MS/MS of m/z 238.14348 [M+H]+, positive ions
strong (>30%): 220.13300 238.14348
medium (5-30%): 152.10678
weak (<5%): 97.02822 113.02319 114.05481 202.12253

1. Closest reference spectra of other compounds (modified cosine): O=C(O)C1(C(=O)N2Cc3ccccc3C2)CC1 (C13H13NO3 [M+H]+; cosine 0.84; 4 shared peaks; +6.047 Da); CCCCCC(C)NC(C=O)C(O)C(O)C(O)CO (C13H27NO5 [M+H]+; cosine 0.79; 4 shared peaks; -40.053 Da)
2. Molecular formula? C13H19NO3
3. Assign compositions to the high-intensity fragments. 220.13300 C13H18NO2+; 152.10678 C9H14NO+; 97.02822 C5H5O2+
4. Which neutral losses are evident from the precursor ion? H2O (water) to 220.13300
5. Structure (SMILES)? O=C(O)C1(C(=O)N2CC3CCCCC3C2)CC1
6. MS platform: Orbitrap ID-X
7. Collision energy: NCE 20
